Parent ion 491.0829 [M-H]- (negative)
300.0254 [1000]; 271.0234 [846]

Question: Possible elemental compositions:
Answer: C22H20O13 (-0.4 ppm), C18H16F4N4O8 (-0.5 ppm), C19H23ClF6N2S2 (+1.3 ppm), C14H18ClF5N8O2S (+4.0 ppm), C14H24ClF2N6O5PS (-4.3 ppm); 269 CHNOPSFCl formulas within 5 ppm
Question: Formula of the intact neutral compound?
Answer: C22H20O13
Question: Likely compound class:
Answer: Phenylpropanoids and polyketides > Flavonoids > Flavonoid glycosides
Question: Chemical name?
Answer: Isorhamnetin 3-glucuronide
Question: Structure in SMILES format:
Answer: o1c(-c2ccc(O)c(OC)c2)c(OC2OC(C(=O)O)C(O)C(O)C2O)c(=O)c2c(O)cc(O)cc12
Question: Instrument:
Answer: Orbitrap ID-X
Question: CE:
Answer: 60% (normalized)
